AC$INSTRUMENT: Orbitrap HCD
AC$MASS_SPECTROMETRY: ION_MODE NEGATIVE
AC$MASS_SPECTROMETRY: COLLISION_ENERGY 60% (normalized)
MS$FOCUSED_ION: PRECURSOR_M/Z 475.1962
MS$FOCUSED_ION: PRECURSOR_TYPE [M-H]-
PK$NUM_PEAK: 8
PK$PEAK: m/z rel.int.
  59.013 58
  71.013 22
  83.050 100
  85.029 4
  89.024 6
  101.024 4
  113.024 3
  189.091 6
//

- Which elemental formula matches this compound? C25H32O9
- What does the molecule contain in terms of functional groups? ketone, phenol, alcohol, glycoside, benzene ring
- Can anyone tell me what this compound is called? 1,7-bis(4-hydroxyphenyl)-5-[(2R,3R,4S,5S,6R)-3,4,5-trihydroxy-6-(hydroxymethyl)oxan-2-yl]oxyheptan-3-one
- Annotated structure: C(=O)(CCc1ccc(O)cc1)CC(CCc1ccc(O)cc1)OC1OC(CO)C(O)C(O)C1O
- Family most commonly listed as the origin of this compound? Betulaceae
